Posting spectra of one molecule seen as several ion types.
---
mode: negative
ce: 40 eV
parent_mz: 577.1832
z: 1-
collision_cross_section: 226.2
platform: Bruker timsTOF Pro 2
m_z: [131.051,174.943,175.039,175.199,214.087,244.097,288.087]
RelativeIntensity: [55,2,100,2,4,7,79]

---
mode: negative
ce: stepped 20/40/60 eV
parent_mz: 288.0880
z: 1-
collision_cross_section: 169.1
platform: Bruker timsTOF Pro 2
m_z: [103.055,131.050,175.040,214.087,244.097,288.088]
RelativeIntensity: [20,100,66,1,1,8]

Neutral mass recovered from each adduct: 289.0952 from 577.1832 as [2M-H]-, 289.0953 from 288.0880 as [M-H]-.
formula	C15H15NO5
fragments	from the [2M-H]- precursor, 288.087 C15H14NO5-; 244.097 C14H14NO3-; 214.087 C13H12NO2-; 131.051 C9H7O-
smiles	Cc1c(C(=O)N2CCOCC2C(=O)O)oc2ccccc12
name	4-(3-methyl-1-benzofuran-2-carbonyl)morpholine-3-carboxylic acid
